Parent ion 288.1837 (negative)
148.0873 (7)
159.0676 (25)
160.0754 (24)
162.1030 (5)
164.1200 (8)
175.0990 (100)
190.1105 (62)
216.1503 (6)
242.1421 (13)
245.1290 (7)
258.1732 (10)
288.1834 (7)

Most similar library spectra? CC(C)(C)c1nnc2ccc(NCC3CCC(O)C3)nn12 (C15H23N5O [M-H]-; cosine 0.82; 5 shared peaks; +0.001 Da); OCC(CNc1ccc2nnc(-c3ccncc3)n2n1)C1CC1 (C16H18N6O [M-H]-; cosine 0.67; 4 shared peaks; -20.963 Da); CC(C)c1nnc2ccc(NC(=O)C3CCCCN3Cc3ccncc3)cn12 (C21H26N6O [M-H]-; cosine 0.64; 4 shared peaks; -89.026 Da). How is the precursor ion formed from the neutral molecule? [M-H]-. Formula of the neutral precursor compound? C15H23N5O. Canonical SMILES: CC(C)(C)c1nnc2ccc(NC3CCOC3(C)C)nn12. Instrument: Bruker timsTOF Pro 2. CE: 40 eV. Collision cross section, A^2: 172.7.
